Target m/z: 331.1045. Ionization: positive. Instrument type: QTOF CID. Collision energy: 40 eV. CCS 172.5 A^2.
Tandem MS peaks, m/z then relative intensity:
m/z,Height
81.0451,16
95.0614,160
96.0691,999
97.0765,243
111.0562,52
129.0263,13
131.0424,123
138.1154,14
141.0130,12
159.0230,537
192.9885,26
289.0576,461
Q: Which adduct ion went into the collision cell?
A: [M+H]+
Q: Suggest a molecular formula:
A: C13H16F2N4O2S
Q: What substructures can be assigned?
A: aniline nitrogen; sulfonamide; pyridine; pyrazole; aryl fluoride
Q: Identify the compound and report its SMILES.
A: Cc1nn(C(C)C)c(C)c1S(=O)(=O)Nc1cc(F)nc(F)c1
Q: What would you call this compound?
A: N-(2,6-difluoropyridin-4-yl)-3,5-dimethyl-1-(propan-2-yl)-1H-pyrazole-4-sulfonamide
